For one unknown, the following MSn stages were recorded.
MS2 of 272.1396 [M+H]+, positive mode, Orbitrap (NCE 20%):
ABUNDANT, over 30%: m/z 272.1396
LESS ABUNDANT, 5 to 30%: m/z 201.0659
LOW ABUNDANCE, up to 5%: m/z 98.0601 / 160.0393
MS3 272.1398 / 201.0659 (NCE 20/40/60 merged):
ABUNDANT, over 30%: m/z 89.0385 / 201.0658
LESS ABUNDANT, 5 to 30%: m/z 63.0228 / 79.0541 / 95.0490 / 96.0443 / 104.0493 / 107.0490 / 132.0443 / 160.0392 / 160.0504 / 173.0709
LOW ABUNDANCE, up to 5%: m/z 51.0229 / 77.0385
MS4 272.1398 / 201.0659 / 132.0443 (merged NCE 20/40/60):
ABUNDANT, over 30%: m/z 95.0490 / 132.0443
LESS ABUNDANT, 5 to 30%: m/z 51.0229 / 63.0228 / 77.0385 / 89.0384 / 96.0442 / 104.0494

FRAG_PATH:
C15H18N3O2+, minus C4H9N gives C11H9N2O2+, minus C3H3NO gives C8H6NO+
1. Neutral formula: C15H17N3O2
2. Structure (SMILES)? Cc1nnc(Cc2ccc(C(=O)N3CCCC3)cc2)o1
